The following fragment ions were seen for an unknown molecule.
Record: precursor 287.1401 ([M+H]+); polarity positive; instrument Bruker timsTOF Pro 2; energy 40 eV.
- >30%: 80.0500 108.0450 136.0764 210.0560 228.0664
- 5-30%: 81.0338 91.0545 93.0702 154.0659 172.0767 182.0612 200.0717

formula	C16H18N2O3
smiles	CCOc1cccc(COc2ccccc2C(=O)NC)n1
